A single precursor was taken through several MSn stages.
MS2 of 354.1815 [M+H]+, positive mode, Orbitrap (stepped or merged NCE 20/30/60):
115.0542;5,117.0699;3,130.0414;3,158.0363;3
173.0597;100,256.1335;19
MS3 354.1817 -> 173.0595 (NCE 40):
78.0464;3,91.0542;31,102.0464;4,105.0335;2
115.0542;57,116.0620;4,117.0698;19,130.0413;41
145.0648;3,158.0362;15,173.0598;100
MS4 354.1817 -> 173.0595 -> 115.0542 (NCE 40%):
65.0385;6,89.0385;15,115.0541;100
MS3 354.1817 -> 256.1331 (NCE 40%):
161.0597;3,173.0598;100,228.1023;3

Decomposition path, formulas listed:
C20H24N3O3+ -(C9H15N3O)-> C11H9O2+ -(C2H2O2)-> C9H7+
C20H24N3O3+ -(C4H6N2O)-> C16H18NO2+
- Assigned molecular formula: C20H23N3O3
- Report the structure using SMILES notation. CCc1ccc2occ(C(=O)N3CCCCC3c3noc(CC)n3)c2c1
